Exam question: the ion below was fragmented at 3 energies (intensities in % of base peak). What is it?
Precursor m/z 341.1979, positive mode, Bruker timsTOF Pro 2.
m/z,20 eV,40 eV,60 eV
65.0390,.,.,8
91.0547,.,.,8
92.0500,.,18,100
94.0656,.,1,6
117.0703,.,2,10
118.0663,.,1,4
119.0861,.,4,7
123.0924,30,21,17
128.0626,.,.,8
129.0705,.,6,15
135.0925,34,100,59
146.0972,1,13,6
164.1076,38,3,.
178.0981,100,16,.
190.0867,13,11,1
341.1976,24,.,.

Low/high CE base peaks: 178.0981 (C9H12N3O+) / 92.0500 (C6H6N+).
{"adduct": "[M+H]+", "formula": "C19H24N4O2", "smiles": "CN(C)c1ncccc1CNC(=O)N1CCc2ccccc2C1CO", "name": "N-{[2-(dimethylamino)pyridin-3-yl]methyl}-1-(hydroxymethyl)-1,2,3,4-tetrahydroisoquinoline-2-carboxamide"}
